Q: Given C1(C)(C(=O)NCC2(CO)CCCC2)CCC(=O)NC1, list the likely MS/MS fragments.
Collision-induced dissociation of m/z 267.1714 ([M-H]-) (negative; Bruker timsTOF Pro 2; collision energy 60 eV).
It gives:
67.021	2
69.035	3	C4H5O-
70.030	17	C3H4NO-
72.046	4	C3H6NO-
84.046	42	C4H6NO-
95.050	45	C6H7O-
97.066	100	C6H9O-
108.044	3
110.062	62	C6H8NO-
112.078	2	C6H10NO-
126.055	30	C6H8NO2-
150.093	5	C9H12NO-
194.117	3
Ion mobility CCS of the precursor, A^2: 166.3
